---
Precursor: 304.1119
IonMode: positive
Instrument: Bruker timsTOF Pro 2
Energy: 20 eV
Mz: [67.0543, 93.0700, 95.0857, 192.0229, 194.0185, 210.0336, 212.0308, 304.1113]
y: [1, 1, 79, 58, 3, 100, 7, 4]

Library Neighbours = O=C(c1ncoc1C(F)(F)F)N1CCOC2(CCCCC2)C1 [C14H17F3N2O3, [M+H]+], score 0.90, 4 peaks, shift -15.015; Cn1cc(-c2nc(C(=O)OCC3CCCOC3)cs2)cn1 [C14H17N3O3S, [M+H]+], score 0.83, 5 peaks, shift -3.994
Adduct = [M+H]+
Candidate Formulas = C15H17N3O2S (+1.6 ppm), C13H22NO3PS (-3.9 ppm), C17H15F2NO2 (-8.1 ppm); 45 CHNOPSFCl formulas within 10 ppm
Formula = C15H17N3O2S
Fragments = 210.0336 C8H8N3O2S+, 192.0229 C8H6N3OS+, 95.0857 C7H11+
Smiles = Cn1cc(-c2nc(C(=O)OC3CC4CCC3C4)cs2)cn1
Name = bicyclo[2.2.1]heptan-2-yl 2-(1-methyl-1H-pyrazol-4-yl)-1,3-thiazole-4-carboxylate
